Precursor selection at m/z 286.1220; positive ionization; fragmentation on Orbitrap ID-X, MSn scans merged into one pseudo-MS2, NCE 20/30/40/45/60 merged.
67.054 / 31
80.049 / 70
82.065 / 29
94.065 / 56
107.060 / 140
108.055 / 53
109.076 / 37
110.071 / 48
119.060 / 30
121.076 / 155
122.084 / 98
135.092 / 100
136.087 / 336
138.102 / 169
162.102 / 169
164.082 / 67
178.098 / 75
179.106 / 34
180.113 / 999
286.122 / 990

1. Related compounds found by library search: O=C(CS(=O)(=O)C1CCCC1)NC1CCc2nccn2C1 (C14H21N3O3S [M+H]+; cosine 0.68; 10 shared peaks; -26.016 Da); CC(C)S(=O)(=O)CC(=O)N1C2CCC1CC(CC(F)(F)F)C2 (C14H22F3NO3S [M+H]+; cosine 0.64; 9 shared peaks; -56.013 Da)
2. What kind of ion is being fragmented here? [M+H]+
3. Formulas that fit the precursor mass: C12H19N3O3S (0.0 ppm), C15H15F4N (+2.3 ppm), C13H12FN7 (+3.2 ppm); 14 CHNOPSFCl formulas within 5 ppm
4. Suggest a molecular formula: C12H19N3O3S
5. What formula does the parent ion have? C12H20N3O3S+
6. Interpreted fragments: 180.113 C9H14N3O+; 162.102 C9H12N3+; 138.102 C7H12N3+; 136.087 C7H10N3+; 121.076 C7H9N2+
7. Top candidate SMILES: CC(C)S(=O)(=O)CC(=O)Nc1c2c(nn1C)CCC2
